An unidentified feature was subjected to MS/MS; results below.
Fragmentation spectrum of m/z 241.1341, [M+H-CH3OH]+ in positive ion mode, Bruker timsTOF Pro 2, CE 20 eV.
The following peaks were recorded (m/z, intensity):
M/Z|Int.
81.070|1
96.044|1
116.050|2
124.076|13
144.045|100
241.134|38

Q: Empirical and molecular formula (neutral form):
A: C16H20N2O2
Q: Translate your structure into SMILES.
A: COC1(C)CCCN(C(=O)c2ccc3[nH]ccc3c2)C1
Q: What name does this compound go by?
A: 5-(3-methoxy-3-methylpiperidine-1-carbonyl)-1H-indole
